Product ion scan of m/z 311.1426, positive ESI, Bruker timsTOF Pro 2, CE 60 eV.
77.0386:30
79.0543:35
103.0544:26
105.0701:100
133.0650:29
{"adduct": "[M+H]+", "formula": "C15H22N2O3S", "fragments": "133.0650 C9H9O+, 105.0701 C8H9+, 77.0386 C6H5+", "diagnostic_ions": "77.0386 = phenyl", "smiles": "CNS(=O)(=O)CC1CCCN1C(=O)c1ccc(C)c(C)c1"}
